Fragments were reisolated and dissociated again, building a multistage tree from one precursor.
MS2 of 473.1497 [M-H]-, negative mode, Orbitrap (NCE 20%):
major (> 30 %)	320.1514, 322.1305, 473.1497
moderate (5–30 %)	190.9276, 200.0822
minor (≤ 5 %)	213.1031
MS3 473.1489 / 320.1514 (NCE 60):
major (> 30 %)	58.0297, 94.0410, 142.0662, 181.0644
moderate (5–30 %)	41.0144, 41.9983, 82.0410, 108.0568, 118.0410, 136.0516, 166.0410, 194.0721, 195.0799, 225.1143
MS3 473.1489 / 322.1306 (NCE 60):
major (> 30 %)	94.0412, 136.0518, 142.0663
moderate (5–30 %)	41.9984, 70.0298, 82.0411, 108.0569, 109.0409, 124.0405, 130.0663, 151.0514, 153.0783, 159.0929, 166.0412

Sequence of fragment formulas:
C25H22ClN6O2-, minus C8H6ClN gives C17H16N5O2-
Q: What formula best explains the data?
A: C25H23ClN6O2
Q: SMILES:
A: O=C(CCCc1nnc2c(=O)n(-c3ccc(Cl)cc3)ccn12)NCCc1c[nH]c2ccccc12
Q: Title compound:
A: 4-[7-(4-CHLOROPHENYL)-8-OXO-7H,8H-[1,2,4]TRIAZOLO[4,3-A]PYRAZIN-3-YL]-N-[2-(1H-INDOL-3-YL)ETHYL]BUTANAMIDE
